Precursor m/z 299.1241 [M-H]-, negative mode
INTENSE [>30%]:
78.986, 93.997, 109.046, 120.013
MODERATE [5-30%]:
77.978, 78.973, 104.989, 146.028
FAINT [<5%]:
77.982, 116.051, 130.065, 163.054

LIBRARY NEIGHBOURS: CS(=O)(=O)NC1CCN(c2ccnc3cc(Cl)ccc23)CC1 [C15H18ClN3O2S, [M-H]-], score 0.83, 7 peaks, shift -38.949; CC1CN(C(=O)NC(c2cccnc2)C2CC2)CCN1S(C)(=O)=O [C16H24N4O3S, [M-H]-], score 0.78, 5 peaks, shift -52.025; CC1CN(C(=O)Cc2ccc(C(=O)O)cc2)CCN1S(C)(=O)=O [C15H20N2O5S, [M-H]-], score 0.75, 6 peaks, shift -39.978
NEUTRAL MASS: 300.1308
FORMULA: C14H21FN2O2S
FRAGMENTS: 120.013 C3H6NO2S-, 109.046 C7H6F-, 93.997 CH4NO2S-
SMILES: C1C(NC(C)Cc2ccccc2F)CC1NS(C)(=O)=O
INSTRUMENT: Bruker timsTOF Pro 2
COLLISION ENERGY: 40 eV
CCS: 168.7
